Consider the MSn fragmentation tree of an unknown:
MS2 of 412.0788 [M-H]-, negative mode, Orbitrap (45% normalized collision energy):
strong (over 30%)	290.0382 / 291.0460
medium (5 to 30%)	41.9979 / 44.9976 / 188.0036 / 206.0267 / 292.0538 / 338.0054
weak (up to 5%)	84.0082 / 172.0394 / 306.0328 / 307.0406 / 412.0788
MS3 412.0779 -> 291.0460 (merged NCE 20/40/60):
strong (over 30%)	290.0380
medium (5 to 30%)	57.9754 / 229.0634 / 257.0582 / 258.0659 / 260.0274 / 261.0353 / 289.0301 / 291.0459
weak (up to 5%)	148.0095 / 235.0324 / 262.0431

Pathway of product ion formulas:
C20H18N3O3S2- -(C4H9O2S)-> C16H9N3OS-
FORMULA: C20H19N3O3S2
SMILES: c1(Nc2ccc3scnc3c2)ccnc2cc(O)c(S(=O)(=O)C(C)(C)C)cc12
